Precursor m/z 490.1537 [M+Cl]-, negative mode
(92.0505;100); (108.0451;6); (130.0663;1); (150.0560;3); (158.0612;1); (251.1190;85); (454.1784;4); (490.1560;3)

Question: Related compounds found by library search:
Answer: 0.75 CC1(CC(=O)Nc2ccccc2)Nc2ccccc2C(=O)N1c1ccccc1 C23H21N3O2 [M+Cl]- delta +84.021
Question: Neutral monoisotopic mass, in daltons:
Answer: 455.1845
Question: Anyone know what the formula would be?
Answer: C27H25N3O4
Question: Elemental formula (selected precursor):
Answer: C27H25ClN3O4-
Question: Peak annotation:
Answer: 251.1190 C16H15N2O-, 108.0451 C6H6NO-, 92.0505 C6H6N-
Question: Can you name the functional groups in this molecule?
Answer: amide, benzene ring
Question: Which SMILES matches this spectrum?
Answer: CC(=O)N1CC(C(=O)N2c3ccccc3CCC2C(=O)Nc2ccccc2)Oc2ccccc21
Question: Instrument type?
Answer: Orbitrap ID-X, MSn scans merged into one pseudo-MS2
Question: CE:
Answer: NCE 15/20/40/60 merged
